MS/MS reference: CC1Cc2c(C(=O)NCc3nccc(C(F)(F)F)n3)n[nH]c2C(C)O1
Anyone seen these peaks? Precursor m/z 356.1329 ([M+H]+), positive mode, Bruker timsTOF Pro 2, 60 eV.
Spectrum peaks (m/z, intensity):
strong (>30%): 135.056
medium (5-30%): 179.082 [C9H11N2O2+] 77.039
weak (<5%): 80.050 67.018 114.016
Collision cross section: 178.8
